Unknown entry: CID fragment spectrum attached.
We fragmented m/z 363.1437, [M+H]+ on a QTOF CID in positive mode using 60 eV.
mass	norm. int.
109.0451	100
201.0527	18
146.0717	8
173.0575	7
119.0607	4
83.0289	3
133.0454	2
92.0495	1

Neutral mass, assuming [M+H]+: 363.1437 - 1.0073 = 362.1364 Da.
Formula: C18H17F3N4O, +2.7 ppm, RDBE 11 (one of 97 candidates at 10 ppm).
Major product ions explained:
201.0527 C10H8F3O+, loss of C8H10N4
173.0575 C9H8F3+, loss of C9H10N4O
146.0717 C8H8N3+, loss of C10H10F3NO
For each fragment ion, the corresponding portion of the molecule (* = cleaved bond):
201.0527 *C(=O)c1ccc(CCC(F)(F)F)cc1
173.0575 *c1ccc(CCC(F)(F)F)cc1
146.0717 *c1ncnc2[nH]c(C)c(C)c12
Our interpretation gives N-{5,6-dimethyl-7H-pyrrolo[2,3-d]pyrimidin-4-yl}-4-(3,3,3-trifluoropropyl)benzamide (C18H17F3N4O): Cc1[nH]c2ncnc(NC(=O)c3ccc(CCC(F)(F)F)cc3)c2c1C
